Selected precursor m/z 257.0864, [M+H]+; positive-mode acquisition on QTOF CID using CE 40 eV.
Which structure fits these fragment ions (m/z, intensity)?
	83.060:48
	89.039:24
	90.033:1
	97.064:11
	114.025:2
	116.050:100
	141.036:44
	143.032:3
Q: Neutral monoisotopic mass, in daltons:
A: 256.0783
Q: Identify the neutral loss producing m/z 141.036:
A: C8H6N
Q: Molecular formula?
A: C13H12N4S
Q: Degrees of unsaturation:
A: 10
Q: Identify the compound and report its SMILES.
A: Cc1cc(N)nc(SCc2cccc(C#N)c2)n1
Q: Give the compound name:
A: 3-{[(4-amino-6-methylpyrimidin-2-yl)sulfanyl]methyl}benzonitrile
